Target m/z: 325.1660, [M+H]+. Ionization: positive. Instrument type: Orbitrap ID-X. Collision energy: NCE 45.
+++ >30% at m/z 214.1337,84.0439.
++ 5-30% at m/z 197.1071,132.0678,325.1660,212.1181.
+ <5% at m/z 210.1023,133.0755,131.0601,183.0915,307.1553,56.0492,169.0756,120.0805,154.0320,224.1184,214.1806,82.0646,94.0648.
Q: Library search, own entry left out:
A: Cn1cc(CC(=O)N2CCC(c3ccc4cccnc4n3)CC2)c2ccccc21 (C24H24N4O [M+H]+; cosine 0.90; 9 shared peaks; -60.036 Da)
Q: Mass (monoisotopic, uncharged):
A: 324.1586
Q: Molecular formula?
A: C18H20N4O2
Q: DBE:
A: 11
Q: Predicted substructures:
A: amide; lactam; pyridine; piperidine
Q: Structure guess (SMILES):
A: O=C1CCC(C(=O)N2CCC(c3ccc4cccnc4n3)CC2)N1
